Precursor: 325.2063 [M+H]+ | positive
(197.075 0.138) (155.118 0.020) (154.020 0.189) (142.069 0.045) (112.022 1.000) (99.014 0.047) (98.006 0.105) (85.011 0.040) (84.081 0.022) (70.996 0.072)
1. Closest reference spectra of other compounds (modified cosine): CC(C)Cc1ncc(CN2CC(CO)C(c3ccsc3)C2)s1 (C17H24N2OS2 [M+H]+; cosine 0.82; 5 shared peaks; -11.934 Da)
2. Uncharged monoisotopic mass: 324.1984
3. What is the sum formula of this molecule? C16H28N4OS
4. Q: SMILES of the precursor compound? CC(C)Cc1ncc(CNC(=O)N2CCC(CN(C)C)C2)s1
5. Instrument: Bruker timsTOF Pro 2
6. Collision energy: 60 eV
7. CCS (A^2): 175.9
